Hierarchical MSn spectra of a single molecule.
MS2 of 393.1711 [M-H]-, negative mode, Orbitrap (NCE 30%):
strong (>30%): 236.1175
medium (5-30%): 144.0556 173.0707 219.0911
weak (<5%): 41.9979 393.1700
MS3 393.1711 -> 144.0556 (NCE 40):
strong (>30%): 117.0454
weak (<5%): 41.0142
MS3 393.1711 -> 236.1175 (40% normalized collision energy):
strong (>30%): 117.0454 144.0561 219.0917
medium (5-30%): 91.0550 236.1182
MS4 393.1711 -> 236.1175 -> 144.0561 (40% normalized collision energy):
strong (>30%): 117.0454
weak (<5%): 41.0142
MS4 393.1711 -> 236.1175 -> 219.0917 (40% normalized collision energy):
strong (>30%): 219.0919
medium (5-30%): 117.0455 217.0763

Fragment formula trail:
C25H21N4O- -(C17H15NO)-> C8H6N3-
C25H21N4O- -(C10H7NO)-> C15H14N3- -(C7H8)-> C8H6N3-
C25H21N4O- -(C10H7NO)-> C15H14N3- -(H3N)-> C15H11N2-
FORMULA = C25H22N4O
SMILES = O=C(Cn1ccc2ccccc21)NC(Cc1ccccc1)c1nc2ccccc2[nH]1
